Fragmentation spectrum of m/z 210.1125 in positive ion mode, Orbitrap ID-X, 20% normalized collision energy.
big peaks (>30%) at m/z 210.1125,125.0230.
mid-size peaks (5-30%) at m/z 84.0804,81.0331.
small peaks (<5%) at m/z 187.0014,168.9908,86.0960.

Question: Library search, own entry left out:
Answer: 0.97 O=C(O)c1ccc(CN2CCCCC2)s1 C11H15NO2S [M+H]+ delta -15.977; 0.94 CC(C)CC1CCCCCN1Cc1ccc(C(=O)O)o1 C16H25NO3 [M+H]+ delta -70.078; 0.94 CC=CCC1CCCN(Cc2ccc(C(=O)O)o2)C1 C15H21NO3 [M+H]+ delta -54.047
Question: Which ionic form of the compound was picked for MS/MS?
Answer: [M+H]+
Question: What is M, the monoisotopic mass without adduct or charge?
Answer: 209.1052
Question: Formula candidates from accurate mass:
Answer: C11H15NO3 (+0.1 ppm), C9H17F2NS (+1.2 ppm), C6H16ClN5O (+4.2 ppm)
Question: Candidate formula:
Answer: C11H15NO3
Question: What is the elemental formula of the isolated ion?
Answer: C11H16NO3+
Question: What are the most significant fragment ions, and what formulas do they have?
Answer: 125.0230 C6H5O3+, 84.0804 C5H10N+, 81.0331 C5H5O+
Question: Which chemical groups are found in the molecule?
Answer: carboxylic acid; tertiary amine; piperidine; furan
Question: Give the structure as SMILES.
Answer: O=C(O)c1ccc(CN2CCCCC2)o1
